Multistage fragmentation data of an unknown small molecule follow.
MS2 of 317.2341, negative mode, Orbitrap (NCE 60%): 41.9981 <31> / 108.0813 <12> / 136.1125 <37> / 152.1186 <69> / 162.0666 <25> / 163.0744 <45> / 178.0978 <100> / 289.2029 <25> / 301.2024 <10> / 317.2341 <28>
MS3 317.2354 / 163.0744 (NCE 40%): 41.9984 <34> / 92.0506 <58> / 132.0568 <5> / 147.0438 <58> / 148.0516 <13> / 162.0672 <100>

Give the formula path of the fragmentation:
C18H29N4O-, minus C10H20N gives C8H9N3O-
1. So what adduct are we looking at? [M-H]-
2. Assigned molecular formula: C18H30N4O
3. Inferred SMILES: CC1CCN(C(=O)Nc2cc(C(C)(C)C)nn2C)CC12CCC2
